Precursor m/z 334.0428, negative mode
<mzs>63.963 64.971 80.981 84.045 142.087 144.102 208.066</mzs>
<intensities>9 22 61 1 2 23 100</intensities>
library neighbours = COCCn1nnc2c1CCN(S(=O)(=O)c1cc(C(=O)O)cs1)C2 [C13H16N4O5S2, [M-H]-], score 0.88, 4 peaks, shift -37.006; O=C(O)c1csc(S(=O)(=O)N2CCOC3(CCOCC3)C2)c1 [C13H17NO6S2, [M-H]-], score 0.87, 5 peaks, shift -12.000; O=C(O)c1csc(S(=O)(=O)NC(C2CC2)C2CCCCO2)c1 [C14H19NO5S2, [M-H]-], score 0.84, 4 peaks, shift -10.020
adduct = [M-H]-
candidate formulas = C12H17NO6S2 (+1.0 ppm), C9H18FNO7S2 (-2.4 ppm), C14H16Cl2FNO3 (+2.8 ppm); 94 CHNOPSFCl formulas within 10 ppm
formula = C12H17NO6S2
groups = carboxylic acid, methoxy, sulfonamide, morpholine, thiophene
smiles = COCCC1COCCN1S(=O)(=O)c1cc(C(=O)O)cs1
instrument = Bruker timsTOF Pro 2
collision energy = 40 eV
ccs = 173.8
